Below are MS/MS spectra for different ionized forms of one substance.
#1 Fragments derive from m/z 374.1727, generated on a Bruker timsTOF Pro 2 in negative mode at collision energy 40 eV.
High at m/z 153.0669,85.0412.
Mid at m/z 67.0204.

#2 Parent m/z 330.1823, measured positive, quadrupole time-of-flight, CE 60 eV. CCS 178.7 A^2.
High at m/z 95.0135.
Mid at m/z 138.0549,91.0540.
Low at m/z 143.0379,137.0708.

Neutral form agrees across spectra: 329.1745 from 374.1727 as [M+HCOO]-; 329.1750 from 330.1823 as [M+H]+.
- What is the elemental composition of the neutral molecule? C18H23N3O3
- Main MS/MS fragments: from the [M+HCOO]- precursor, 153.0669 C7H9N2O2-; 85.0412 C3H5N2O-; 67.0204 C4H3O-
- Structure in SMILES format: c1ccccc1CCC(C)NC(=O)NCCNC(=O)c1ccco1
- Library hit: N-(2-{[(4-phenylbutan-2-yl)carbamoyl]amino}ethyl)furan-2-carboxamide
